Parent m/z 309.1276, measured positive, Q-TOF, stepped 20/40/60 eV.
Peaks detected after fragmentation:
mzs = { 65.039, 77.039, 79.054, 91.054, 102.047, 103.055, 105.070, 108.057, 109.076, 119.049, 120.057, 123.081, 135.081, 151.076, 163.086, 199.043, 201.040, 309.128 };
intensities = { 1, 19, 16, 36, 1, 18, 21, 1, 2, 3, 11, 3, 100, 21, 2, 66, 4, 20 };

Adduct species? [M+H]+
What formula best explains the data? C15H20N2O3S
Structure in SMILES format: O=S(=O)(c1cc(C)c(OC)cc1C)n1cc(C)nc1CC
